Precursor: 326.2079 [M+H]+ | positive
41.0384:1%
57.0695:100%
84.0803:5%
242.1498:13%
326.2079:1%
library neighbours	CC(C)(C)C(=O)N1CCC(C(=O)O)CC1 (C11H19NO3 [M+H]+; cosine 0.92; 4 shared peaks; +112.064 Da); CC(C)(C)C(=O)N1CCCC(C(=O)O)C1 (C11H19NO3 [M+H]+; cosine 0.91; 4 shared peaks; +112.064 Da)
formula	C16H27N3O4
diagnostic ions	84.0803 = tetrahydropyridinium (piperidine type), 57.0695 = butyl cation
smiles	COCCN1C(=O)CN(C2CCN(C(=O)C(C)(C)C)CC2)C1=O
instrument	Orbitrap ID-X
collision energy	30% (normalized)
